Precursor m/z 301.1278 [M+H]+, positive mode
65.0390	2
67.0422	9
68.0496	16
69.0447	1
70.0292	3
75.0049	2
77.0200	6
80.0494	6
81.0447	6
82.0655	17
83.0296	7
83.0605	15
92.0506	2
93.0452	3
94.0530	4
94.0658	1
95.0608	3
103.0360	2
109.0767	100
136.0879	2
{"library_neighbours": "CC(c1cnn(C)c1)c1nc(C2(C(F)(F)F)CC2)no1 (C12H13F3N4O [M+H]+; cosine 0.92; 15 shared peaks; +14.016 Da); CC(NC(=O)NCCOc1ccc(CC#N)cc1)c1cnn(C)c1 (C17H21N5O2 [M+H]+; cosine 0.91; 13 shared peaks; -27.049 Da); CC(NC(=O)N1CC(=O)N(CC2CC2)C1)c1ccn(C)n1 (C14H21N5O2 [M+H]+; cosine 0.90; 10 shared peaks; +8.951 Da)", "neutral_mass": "300.1198", "formula": "C13H15F3N4O", "precursor_ion": "C13H16F3N4O+", "smiles": "CC(c1cnn(C)c1)c1nc(C2(C(F)(F)F)CCC2)no1", "instrument": "Bruker timsTOF Pro 2", "collision_energy": "60 eV", "ccs": "171.1"}
